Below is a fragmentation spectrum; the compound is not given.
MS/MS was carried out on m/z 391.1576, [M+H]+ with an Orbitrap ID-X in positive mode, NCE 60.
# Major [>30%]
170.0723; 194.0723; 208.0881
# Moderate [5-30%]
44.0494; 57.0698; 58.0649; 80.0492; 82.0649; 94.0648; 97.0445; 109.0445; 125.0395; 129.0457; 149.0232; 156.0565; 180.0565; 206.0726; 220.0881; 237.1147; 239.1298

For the [M+H]+ case the neutral comes to 391.1576 - 1.0073 = 390.1503 Da.
Taking C19H20F2N4O3 from the 60 candidates at 5 ppm (-0.1 ppm error, RDBE 11).
The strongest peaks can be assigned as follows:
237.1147 C11H14FN4O+, loss of C8H7FO2
208.0881 C10H11FN3O+, loss of C9H10FNO2
194.0723 C9H9FN3O+, loss of C10H12FNO2
170.0723 C7H9FN3O+, loss of C12H12FNO2
156.0565 C6H7FN3O+, loss of C13H14FNO2
94.0648 C6H8N+, loss of C13H13F2N3O3
44.0494 C2H6N+, loss of C17H15F2N3O3
Likely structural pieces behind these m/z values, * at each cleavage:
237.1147 *N1CC2CN(c3nc(C)c(F)c(=O)[nH]3)CC2C1
194.0723 *C1CN(c2nc(C)c(F)c(=O)[nH]2)CC1*
170.0723 *CN(C*)c1nc(C)c(F)c(=O)[nH]1
These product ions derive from Cc1nc(N2CC3CN(C(=O)COc4ccccc4F)CC3C2)[nH]c(=O)c1F, molecular formula C19H20F2N4O3.
Alternative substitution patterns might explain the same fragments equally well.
